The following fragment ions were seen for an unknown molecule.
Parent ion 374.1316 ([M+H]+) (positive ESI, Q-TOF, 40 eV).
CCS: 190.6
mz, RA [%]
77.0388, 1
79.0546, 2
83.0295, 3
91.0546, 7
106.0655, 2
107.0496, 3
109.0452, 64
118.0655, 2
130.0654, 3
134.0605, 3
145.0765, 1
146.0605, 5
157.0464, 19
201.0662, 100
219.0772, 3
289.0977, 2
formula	C19H17F2N3O3
smiles	Cc1ccc(-n2[nH]c(C(=O)NCc3ccccc3OC(F)F)cc2=O)cc1
